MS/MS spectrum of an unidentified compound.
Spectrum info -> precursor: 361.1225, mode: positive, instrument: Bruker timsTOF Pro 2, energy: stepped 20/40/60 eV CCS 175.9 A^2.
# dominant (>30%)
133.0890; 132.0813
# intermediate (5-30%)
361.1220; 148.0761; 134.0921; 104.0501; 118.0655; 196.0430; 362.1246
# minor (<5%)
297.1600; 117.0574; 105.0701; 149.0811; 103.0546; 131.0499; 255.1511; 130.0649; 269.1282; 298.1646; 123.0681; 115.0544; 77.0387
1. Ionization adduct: [M+H]+
2. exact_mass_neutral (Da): 360.1144
3. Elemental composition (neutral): C18H20N2O4S
4. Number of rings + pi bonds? 10
5. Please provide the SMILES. COc1ccc(NC(C)=O)cc1S(=O)(=O)N1CCCc2ccccc21
